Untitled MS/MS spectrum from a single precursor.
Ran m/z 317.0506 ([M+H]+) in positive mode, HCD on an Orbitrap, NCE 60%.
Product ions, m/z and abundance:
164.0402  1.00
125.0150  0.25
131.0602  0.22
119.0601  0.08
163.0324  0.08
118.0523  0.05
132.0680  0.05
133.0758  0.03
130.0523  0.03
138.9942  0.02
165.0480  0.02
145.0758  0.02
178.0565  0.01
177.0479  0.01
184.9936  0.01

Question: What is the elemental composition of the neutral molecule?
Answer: C16H13ClN2OS
Question: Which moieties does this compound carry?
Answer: ketone; thioether; benzene ring; imidazole; aryl chloride
Question: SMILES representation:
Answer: n1(C)c(SCC(=O)c2ccc(Cl)cc2)nc2ccccc21
